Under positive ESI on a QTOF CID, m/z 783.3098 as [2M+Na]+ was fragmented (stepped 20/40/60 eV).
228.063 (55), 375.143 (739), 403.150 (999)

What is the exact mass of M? 380.1597. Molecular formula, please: C19H20N6O3. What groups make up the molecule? amide, benzene ring. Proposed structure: Cc1nnnn1-c1cccc(NC(=O)c2ccccc2OCC(=O)N(C)C)c1.
